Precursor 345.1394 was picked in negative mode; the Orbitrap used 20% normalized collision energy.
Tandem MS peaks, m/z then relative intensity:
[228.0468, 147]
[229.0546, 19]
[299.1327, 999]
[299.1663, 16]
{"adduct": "[M+HCOO]-", "precursor_ion": "C17H21N4O2S-", "fragments": "299.1327 C16H19N4S-", "formula": "C16H20N4S", "rdbe": "9", "smiles": "CC(C)CCSc1nnc(-c2c[nH]c3ccccc23)n1C"}
